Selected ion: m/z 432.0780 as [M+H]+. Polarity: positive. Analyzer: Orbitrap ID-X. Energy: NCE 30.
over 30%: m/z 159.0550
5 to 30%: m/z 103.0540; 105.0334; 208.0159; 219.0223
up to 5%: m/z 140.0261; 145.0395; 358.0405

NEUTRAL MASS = 431.0707
PRECURSOR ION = C20H19ClN3O4S+
FRAGMENTS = 358.0405 C17H13ClN3O2S+, 219.0223 C10H7N2O2S+, 208.0159 C10H7ClNO2+
NEUTRAL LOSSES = C3H6O2 (C3H6O2 (methyl acetate or propionic acid)) to 358.0405
FORMULA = C20H18ClN3O4S
RDBE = 13
GROUPS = ester; amide; thioether; benzene ring; aryl chloride
SMILES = CCOC(=O)CN(C(=O)CSc1nnc(-c2ccccc2)o1)c1ccc(Cl)cc1
